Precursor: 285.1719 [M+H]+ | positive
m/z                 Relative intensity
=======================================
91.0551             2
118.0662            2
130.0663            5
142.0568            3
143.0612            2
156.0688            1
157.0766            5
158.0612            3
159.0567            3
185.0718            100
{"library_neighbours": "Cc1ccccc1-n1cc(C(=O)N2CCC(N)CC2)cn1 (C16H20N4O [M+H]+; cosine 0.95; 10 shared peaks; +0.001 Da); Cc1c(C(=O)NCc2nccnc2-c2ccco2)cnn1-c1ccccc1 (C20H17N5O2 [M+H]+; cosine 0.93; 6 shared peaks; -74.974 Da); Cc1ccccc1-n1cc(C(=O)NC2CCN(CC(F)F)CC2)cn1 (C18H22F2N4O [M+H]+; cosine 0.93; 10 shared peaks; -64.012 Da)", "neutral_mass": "284.1637", "formula": "C16H20N4O", "precursor_ion": "C16H21N4O+", "smiles": "Cc1ccccc1-n1cc(C(=O)N(C)C2CCNC2)cn1", "name": "N-methyl-1-(2-methylphenyl)-N-(pyrrolidin-3-yl)-1H-pyrazole-4-carboxamide", "instrument": "Bruker timsTOF Pro 2", "collision_energy": "40 eV", "ccs": "176.6"}
